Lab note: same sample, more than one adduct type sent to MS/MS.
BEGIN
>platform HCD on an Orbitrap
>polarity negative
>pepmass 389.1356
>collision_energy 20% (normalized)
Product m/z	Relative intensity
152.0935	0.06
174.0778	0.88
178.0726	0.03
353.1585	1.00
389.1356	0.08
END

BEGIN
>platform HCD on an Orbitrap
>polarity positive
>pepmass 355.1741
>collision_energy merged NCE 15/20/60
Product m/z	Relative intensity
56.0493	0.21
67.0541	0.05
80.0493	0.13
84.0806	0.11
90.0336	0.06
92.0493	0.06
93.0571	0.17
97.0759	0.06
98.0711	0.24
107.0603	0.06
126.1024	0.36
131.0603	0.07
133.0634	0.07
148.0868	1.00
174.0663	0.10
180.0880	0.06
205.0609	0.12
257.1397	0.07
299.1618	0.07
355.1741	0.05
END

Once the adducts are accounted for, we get 354.1662 from 389.1356 as [M+Cl]-, 354.1668 from 355.1741 as [M+H]+.
{"formula": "C15H18N10O", "fragments": "from the [M+H]+ precursor, 131.0603 C8H7N2+; 93.0571 C6H7N+; 84.0806 C5H10N+; 80.0493 C5H6N+; 56.0493 C3H6N+", "smiles": "Cc1nnnn1-c1cccc(NC(=O)NC2CCc3nnnn3CC2)c1"}
